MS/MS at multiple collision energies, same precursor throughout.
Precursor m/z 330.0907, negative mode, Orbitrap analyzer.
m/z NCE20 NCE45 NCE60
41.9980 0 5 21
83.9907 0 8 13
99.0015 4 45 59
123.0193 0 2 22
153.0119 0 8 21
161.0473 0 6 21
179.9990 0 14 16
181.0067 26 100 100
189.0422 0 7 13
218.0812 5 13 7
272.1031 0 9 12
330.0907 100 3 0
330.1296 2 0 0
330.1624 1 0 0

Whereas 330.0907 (C16H16N3O3S-) is the most intense fragment under gentle conditions, 181.0067 (C7H5N2O2S-) prevails under harsh ones.
Which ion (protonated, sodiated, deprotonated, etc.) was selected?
[M-H]-
Molecular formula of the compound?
C16H17N3O3S
Annotation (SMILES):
CCOc1ccc(N2CC(C(=O)Nc3nccs3)CC2=O)cc1
